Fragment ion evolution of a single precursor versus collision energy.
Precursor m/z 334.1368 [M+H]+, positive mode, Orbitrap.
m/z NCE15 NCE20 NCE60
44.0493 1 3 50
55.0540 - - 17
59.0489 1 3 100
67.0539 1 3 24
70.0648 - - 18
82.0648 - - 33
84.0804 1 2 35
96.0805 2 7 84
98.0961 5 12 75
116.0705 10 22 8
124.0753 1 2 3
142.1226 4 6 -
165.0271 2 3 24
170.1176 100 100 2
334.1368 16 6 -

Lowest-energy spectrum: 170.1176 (C9H16NO2+) on top. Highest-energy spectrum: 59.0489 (C3H7O+) on top.
Question: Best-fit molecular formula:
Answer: C14H18F3N3O3
Question: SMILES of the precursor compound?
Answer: CCOCC(=O)N1CCC(Oc2nccc(C(F)(F)F)n2)CC1
